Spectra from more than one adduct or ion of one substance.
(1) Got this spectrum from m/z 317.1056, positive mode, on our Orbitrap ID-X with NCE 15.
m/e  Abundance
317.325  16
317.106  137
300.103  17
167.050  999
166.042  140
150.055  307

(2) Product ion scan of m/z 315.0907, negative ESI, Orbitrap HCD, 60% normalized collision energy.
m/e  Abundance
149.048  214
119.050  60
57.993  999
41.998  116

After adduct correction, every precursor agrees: 316.0983 from 317.1056 as [M+H]+, 316.0980 from 315.0907 as [M-H]-.
1. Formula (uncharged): C17H17ClN2O2
2. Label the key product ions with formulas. from the [M-H]- precursor, 119.050 C8H7O-; 57.993 CNO2-; 41.998 CNO-
3. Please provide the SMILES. O=C(NO)c1ccc(CN2CCCc3cc(Cl)ccc32)cc1
